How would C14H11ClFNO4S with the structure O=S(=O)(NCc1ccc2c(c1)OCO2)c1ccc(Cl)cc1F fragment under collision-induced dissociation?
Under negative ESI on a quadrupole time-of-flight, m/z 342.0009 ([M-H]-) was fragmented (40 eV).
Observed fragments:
- major [above 30% of base peak]: 111.0008 [C6H4Cl-] 128.9912 [C6H3ClF-] 174.9632 [C6H4ClO2S-]
- moderate [5-30%]: 64.9697 [HO2S-] 108.9851 [C6H2Cl-] 118.0293 [C7H4NO-] 121.0279 [C7H5O2-] 122.9878 126.9965
- minor [below 5%]: 91.0190 [C6H3O-] 93.0345 [C6H5O-] 120.0453 [C7H6NO-]
CCS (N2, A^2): 172.4
